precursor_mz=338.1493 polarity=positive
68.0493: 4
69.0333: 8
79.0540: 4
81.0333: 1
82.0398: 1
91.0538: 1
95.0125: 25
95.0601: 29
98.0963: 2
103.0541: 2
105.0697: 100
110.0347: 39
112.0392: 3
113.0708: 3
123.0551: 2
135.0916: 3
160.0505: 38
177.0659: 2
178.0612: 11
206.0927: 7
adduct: [M+H]+
formula: C19H19N3O3
groups: amide; benzene ring; pyrrolidine; furan
smiles: Cc1ccccc1CC(=O)N1CCC(c2noc(-c3ccco3)n2)C1
instrument: Orbitrap ID-X
collision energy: 60% (normalized)
